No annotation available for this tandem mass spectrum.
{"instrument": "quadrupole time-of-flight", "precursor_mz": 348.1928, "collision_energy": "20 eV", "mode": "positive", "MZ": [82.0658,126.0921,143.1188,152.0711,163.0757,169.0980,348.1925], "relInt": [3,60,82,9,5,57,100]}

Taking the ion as [M+H]+, the neutral mass is 348.1928 - 1.0073 = 347.1855 Da.
35 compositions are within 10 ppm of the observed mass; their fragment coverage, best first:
C11H25N9O2S +1.0 ppm, 100%
C18H25N3O4 +2.9 ppm, 100%
C16H22FN7O -4.2 ppm, 100%
C13H26ClN7O2 +5.4 ppm, 100%
Fragment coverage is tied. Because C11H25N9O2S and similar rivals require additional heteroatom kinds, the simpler C18H25N3O4 is chosen (+2.9 ppm; RDBE 8).
Fragment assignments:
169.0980 C8H13N2O2+, loss of C10H13NO2
163.0757 C10H11O2+, loss of C8H15N3O2
152.0711 C8H10NO2+, loss of C10H16N2O2
143.1188 C7H15N2O+, loss of C11H11NO3
126.0921 C7H12NO+, loss of C11H14N2O3
82.0658 C5H8N+, loss of C13H18N2O4
Fragments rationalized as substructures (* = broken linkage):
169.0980 *C(=O)N1CCC(CC(N)=O)CC1
163.0757 *CCc1ccc2c(c1)OCCO2
152.0711 *C(=O)CC1CCN(C(*)=O)CC1
143.1188 *N1CCC(CC(N)=O)CC1
The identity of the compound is NC(=O)CC1CCN(C(=O)NCCc2ccc3c(c2)OCCO3)CC1, formula C18H25N3O4.
